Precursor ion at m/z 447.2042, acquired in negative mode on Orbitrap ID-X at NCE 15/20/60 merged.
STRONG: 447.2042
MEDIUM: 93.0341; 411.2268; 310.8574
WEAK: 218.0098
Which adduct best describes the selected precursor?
[M+Cl]-
If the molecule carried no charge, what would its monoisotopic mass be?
412.2362
Formula:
C24H32N2O4
Composition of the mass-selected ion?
C24H32ClN2O4-
Name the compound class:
Benzenoids > Benzene and substituted derivatives > Benzoic acids and derivatives
Report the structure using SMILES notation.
O=C(NC1CCC(Oc2ccc(C(=O)O)cc2)CC1)NC12CC3CC(CC(C3)C1)C2
So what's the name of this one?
trans-AUCB
